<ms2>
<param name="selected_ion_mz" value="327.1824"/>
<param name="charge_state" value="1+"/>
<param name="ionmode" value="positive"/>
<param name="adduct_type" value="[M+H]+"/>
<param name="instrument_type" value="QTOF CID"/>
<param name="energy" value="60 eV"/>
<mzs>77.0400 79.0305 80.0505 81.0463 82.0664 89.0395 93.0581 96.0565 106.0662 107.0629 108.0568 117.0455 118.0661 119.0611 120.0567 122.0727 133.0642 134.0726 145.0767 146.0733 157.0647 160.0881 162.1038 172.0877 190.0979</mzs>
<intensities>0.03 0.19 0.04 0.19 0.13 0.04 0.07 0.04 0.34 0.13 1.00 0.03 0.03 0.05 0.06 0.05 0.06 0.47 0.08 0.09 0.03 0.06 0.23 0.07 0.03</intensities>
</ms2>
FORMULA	C18H22N4O2
FRAGMENTS	162.1038 C9H12N3+; 134.0726 C7H8N3+; 108.0568 C5H6N3+; 107.0629 C6H7N2+; 106.0662 C7H8N+; 82.0664 C5H8N+; 81.0463 C4H5N2+; 79.0305 C4H3N2+
SMILES	COCc1ccc(NC(=O)C2CCN(c3cnccn3)CC2)cc1
